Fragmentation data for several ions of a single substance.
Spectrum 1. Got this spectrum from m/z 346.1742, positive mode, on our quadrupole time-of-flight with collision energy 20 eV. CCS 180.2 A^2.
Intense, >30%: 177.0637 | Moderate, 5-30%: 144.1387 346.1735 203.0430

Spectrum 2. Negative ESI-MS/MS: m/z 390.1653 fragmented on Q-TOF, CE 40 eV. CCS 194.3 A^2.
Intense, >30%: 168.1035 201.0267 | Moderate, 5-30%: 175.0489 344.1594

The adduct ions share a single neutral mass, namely 345.1669 from 346.1742 as [M+H]+, 345.1671 from 390.1653 as [M+HCOO]-.
Q: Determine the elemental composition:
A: C16H22F3N3O2
Q: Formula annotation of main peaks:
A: from the [M+H]+ precursor, 203.0430 C8H6F3N2O+; 177.0637 C7H8F3N2+; 144.1387 C8H18NO+
Q: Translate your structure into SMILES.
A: O=C(NCc1cccc(C(F)(F)F)n1)NC(CO)C1CCCCC1
